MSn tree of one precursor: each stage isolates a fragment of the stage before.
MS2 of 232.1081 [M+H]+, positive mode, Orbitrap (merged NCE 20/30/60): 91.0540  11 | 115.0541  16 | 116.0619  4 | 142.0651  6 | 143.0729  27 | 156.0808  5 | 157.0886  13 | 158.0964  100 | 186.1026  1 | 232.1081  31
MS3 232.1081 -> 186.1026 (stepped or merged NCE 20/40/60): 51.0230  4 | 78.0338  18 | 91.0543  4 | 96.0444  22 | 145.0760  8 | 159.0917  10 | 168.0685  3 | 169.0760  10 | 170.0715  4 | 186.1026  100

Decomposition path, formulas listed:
C12H14N3O2+ -(CH2O2)-> C11H12N3+
What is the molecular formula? C12H13N3O2. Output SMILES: Cc1ccc(-n2nnc(CC(=O)O)c2C)cc1. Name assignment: 2-[5-methyl-1-(4-methylphenyl)-1H-1,2,3-triazol-4-yl]acetic acid.
